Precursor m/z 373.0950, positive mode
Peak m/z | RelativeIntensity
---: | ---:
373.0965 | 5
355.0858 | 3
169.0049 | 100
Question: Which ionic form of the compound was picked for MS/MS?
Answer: [M+H]+
Question: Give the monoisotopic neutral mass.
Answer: 372.0877
Question: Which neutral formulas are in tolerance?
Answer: C19H17ClN2O4 (+0.1 ppm), C10H19F3O11 (-0.6 ppm), C13H18F2O10 (+2.5 ppm), C20H13ClN6 (-3.5 ppm), C17H22ClO5P (-4.3 ppm); 75 CHNOPSFCl formulas within 5 ppm
Question: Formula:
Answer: C19H17ClN2O4
Question: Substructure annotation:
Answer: amide; methoxy; benzene ring; aryl chloride
Question: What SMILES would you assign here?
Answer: COc1cccc(-c2cc(CNC(=O)c3cc(Cl)ccc3OC)no2)c1
Question: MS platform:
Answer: Orbitrap ID-X
Question: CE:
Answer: NCE 20
